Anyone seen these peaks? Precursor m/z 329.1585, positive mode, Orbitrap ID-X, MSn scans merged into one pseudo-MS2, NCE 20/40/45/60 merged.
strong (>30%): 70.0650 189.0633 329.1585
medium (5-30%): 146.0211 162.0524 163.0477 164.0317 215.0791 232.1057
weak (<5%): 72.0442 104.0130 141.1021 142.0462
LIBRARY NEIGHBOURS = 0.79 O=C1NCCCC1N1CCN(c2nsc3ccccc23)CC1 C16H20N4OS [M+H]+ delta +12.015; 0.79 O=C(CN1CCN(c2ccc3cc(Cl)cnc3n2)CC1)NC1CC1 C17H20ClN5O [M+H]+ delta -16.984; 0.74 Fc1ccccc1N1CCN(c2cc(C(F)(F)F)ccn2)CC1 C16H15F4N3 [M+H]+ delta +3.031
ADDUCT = [M+H]+
FORMULA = C15H19F3N4O
SMILES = O=C1NCCCC1N1CCN(c2ccc(C(F)(F)F)cn2)CC1
